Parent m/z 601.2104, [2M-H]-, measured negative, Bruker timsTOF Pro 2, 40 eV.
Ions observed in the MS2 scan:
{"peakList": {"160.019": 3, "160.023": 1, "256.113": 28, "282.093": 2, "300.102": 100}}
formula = C12H19N3O4S
smiles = c1(S(=O)(=O)N2CCCCC2CCC(=O)O)ccnn1C
name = 3-{1-[(1-methyl-1H-pyrazol-5-yl)sulfonyl]piperidin-2-yl}propanoic acid
